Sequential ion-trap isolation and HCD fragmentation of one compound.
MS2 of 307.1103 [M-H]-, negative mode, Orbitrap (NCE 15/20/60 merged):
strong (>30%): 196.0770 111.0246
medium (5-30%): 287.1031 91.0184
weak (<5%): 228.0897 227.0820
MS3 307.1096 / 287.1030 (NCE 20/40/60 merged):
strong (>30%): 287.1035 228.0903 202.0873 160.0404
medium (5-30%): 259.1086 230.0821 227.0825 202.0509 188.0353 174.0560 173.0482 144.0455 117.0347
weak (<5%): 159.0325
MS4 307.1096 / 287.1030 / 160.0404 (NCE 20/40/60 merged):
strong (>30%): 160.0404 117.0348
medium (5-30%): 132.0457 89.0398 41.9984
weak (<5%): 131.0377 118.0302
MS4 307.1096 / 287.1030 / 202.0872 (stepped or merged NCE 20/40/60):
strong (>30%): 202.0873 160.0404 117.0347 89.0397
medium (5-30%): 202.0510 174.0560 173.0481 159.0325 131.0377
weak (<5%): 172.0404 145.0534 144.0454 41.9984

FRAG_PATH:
C15H16FN2O4-, minus FH gives C15H15N2O4-, minus C6H9NO2 gives C9H6NO2-
C15H16FN2O4-, minus FH gives C15H15N2O4-, minus C3H3NO2 gives C12H12NO2-
- Elemental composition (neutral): C15H17FN2O4
- Putative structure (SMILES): c1ccc(O)c(C(=O)N(CCC)C2CC(=O)N(C)C2=O)c1F
